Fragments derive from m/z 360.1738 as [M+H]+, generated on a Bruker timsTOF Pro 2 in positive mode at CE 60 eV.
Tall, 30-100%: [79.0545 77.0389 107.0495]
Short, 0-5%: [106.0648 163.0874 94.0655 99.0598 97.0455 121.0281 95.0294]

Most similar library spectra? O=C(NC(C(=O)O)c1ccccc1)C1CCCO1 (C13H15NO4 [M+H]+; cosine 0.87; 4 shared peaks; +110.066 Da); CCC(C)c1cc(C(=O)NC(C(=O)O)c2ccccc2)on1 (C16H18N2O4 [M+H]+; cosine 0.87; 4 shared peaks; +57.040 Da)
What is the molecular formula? C16H23F2N3O4
Interpreted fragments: 106.0648 C7H8N+; 99.0598 C6H8F+; 94.0655 C6H8N+; 79.0545 C6H7+; 77.0389 C6H5+
Tentative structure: Cc1noc(C2CC(O)C(CNC(=O)C(F)(F)C3CCOCC3)C2)n1
